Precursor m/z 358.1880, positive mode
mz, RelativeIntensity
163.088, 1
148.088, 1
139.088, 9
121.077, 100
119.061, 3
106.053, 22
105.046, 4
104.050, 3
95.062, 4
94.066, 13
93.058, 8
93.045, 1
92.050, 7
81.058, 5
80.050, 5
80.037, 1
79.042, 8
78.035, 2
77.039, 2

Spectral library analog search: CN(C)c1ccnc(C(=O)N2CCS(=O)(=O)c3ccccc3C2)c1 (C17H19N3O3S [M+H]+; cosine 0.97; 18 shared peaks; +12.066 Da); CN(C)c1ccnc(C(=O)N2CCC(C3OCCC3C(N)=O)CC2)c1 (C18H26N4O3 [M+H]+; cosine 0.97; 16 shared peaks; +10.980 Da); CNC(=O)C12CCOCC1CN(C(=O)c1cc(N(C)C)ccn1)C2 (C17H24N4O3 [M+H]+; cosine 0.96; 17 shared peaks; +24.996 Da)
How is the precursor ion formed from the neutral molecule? [M+H]+
Which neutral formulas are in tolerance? C13H26F3N5OS (-0.8 ppm), C18H23N5O3 (+1.8 ppm), C15H27ClF3N3O (+3.5 ppm), C11H28N5O6P (+8.4 ppm); 46 CHNOPSFCl formulas within 10 ppm
Best-fit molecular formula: C18H23N5O3
Present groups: amide, pyridine, morpholine
Connectivity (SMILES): o1nc(C2CC2)nc1C1C(C)OCCN1C(=O)c1cc(N(C)C)ccn1
Instrument: Bruker timsTOF Pro 2
Collision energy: 60 eV
CCS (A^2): 186.1
